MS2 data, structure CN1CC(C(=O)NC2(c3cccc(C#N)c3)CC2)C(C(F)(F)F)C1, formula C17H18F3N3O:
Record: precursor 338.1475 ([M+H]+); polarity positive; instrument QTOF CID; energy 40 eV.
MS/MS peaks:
strong (30-100%) | 152.0688 [C6H9F3N+]
medium (5-30%) | 112.0562 [C6H7FN+] 115.0548 137.0215 [C5H4F3O+] 142.0658 [C7H9FNO+] 159.0923 [C7H12FN2O+] 171.0922 [C11H11N2+] 180.0640 [C7H9F3NO+]
CCS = 179.5
